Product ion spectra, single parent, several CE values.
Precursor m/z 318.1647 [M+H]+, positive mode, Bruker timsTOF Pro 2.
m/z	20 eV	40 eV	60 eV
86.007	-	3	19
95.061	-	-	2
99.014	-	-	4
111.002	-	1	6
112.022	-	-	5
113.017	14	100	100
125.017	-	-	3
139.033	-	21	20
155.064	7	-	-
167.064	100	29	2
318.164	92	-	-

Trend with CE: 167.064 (C8H11N2S+) dominant early, 113.017 (C4H5N2S+) dominant late.
{"fragments": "167.064 C8H11N2S+; 139.033 C6H7N2S+; 113.017 C4H5N2S+; 86.007 C3H4NS+", "formula": "C17H23N3OS", "smiles": "OCCCc1cccc(NC2CCN(c3nccs3)CC2)c1", "name": "3-(3-{[1-(1,3-thiazol-2-yl)piperidin-4-yl]amino}phenyl)propan-1-ol"}
